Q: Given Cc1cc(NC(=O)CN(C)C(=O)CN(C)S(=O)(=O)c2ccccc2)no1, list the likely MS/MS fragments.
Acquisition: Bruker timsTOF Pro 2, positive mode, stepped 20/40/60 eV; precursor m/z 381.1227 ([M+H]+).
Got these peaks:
* 285.073(4)
* 283.075(50) C12H15N2O4S+
* 257.078(2)
* 255.080(32) C11H15N2O3S+
* 212.038(4) C9H10NO3S+
* 186.041(6)
* 184.043(100) C8H10NO2S+
* 182.093(2) C8H12N3O2+
* 142.998(3)
* 141.001(56) C6H5O2S+
* 113.071(2) C5H9N2O+
* 77.039(65) C6H5+
CCS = 181.1
